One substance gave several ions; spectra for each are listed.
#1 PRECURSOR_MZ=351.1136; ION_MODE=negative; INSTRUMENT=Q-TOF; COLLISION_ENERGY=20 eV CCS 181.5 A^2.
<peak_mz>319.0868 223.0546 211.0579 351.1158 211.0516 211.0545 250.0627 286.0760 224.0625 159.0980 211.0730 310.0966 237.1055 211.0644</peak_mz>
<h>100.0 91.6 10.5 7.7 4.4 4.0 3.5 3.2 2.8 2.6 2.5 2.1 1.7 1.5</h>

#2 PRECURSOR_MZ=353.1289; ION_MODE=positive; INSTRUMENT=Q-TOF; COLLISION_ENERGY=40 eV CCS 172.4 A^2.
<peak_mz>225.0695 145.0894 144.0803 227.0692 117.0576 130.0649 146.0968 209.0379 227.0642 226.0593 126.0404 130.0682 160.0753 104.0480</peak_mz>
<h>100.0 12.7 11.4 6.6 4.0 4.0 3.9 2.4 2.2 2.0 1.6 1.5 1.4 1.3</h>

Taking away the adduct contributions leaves 352.1209 from 351.1136 as [M-H]-, 352.1216 from 353.1289 as [M+H]+.
- Identify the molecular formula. C15H20N4O4S
- Note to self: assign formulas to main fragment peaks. from the [M+H]+ precursor, 225.0695 C10H13N2O2S+, 146.0968 C10H12N+, 145.0894 C10H11N+, 144.0803 C10H10N+, 130.0649 C9H8N+
- Structure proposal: COCCc1noc(CN2CCCc3ccc(S(N)(=O)=O)cc32)n1
